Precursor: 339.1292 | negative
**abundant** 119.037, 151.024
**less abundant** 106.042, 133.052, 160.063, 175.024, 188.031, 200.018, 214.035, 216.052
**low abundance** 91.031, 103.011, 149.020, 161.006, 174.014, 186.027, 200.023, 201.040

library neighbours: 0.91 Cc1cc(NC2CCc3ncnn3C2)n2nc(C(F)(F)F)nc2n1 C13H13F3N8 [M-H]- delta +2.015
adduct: [M-H]-
candidate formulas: C9H20F4N4O5 (-1.5 ppm), C15H27ClFO3P (-1.6 ppm), C18H20N4OS (+2.0 ppm), C13H15F3N8 (-2.1 ppm); 60 CHNOPSFCl formulas within 10 ppm
formula: C13H15F3N8
precursor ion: C13H14F3N8-
fragments: 216.052 C7H5F3N5-; 200.018 C6HF3N5-; 160.063 C7H6N5-
smiles: Cc1cc(NCCCc2ncnn2C)n2nc(C(F)(F)F)nc2n1
instrument: Bruker timsTOF Pro 2
collision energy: 60 eV
ccs: 173.6
